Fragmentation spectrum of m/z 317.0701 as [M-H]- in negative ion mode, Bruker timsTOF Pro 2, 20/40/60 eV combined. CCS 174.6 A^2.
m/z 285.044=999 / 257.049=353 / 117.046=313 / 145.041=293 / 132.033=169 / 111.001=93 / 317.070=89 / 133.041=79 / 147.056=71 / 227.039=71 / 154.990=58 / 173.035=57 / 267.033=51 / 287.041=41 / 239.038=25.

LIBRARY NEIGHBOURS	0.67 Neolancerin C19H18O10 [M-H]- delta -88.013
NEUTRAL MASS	318.0771
FORMULA	C16H15ClN2O3
RDBE	10
GROUPS	ester, amide, methoxy, aniline nitrogen, benzene ring, aryl chloride
NAME	methyl 2-{[2-(4-chlorobenzamido)phenyl]amino}acetate
SMILES	COC(=O)CNc1ccccc1NC(=O)c1ccc(Cl)cc1
